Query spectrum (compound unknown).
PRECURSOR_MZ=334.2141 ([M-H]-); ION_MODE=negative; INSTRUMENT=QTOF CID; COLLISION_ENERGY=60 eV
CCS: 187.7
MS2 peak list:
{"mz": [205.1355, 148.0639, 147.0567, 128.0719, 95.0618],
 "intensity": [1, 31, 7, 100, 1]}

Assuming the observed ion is [M-H]-, M is 334.2141 + 1.0073 = 335.2214 Da.
Formula: C18H29N3O3, +1.4 ppm, RDBE 6 (one of 16 candidates at 10 ppm).
Reading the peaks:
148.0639 C8H8N2O-, loss of C10H20NO2
147.0567 C8H7N2O-, loss of C10H21NO2
128.0719 C6H10NO2-, loss of C12H18N2O
Pretty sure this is c1(CCC(=O)N2CCCCC2C(=O)O)c(C)nn(CC(C)C)c1C - formula checks out as C18H29N3O3.
